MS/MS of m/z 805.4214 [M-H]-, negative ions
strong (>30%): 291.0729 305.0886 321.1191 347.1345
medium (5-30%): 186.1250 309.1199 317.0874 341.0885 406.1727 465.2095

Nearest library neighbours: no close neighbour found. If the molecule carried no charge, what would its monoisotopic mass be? 806.4291. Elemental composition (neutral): C42H56F2N8O6. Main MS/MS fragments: 186.1250 C8H16N3O2-. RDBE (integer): 18. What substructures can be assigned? amide, alcohol, secondary amine, benzene ring, indole, pyrrolidine, aryl fluoride. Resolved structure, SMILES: CCC(NC(=O)C(C)NC)C(=O)N1CC(O)CC1Cc1c(-c2[nH]c3cc(F)ccc3c2CC2CC(O)CN2C(=O)C(CC)NC(=O)C(C)NC)[nH]c2cc(F)ccc12. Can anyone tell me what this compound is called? Birinapant. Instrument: Orbitrap ID-X. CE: NCE 60%.
